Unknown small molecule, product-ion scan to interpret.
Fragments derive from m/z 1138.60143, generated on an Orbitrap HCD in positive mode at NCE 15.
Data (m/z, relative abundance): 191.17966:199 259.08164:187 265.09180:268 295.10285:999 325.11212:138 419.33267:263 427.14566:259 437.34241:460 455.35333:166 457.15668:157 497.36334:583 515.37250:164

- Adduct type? [M+NH4]+
- So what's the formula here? C54H88O24
- What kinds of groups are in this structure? ester; alcohol; glycoside
- In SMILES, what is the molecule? CC(=O)OC1CC(C)(C)CC2C13C(O)CC1(C)C4(C)CCC5C(C)(C)C(OC6OCC(OC7OC(CO)C(O)C(O)C7OC7OCC(O)C(O)C7O)C(O)C6OC6OC(CO)C(O)C(O)C6O)CCC5(C)C4CCC21OC3O
- Where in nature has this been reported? Anagallis arvensis
